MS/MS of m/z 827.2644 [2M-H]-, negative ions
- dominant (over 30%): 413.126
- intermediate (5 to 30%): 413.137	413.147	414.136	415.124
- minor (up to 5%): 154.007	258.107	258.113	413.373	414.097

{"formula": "C22H23ClN2O4", "fragments": "154.007 C7H5ClNO-", "groups": "carboxylic acid, amide, benzene ring, aryl chloride", "smiles": "c1(C(=O)NC(CC(=O)NC2CCC(C(=O)O)C2)c2ccccc2)ccccc1Cl", "instrument": "Bruker timsTOF Pro 2", "collision_energy": "40 eV", "ccs": "276.9"}
